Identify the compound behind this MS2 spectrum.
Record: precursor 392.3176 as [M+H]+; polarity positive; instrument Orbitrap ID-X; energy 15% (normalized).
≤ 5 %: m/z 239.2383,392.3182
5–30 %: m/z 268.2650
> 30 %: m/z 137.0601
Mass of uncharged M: 391.3086. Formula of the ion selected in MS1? C24H42NO3+. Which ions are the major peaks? 268.2650 C17H34NO+, 239.2383 C16H31O+, 137.0601 C8H9O2+. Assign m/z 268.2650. C17H34NO+. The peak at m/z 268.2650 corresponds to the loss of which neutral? C7H8O2. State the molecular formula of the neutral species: C24H41NO3. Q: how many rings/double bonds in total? 5. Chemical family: Phenols. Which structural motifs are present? amide, phenol, methoxy, benzene ring, long alkyl chain. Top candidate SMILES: CCCCCCCCCCCCCCCC(=O)NCc1ccc(O)c(OC)c1. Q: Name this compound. Palvanil.
